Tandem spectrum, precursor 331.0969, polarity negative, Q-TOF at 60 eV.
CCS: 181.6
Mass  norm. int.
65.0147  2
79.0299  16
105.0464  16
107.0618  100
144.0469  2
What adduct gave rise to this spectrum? [M-H]-. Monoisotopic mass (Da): 332.1040. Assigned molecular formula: C16H17ClN4O2. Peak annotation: 107.0618 C6H7N2-, 105.0464 C6H5N2-, 79.0299 C4H3N2-. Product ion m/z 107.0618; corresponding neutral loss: C10H9ClN2O2. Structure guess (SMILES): n1cc(C(=O)NC(C)(C(N)=O)c2cccc(Cl)c2)c2n1CCC2.
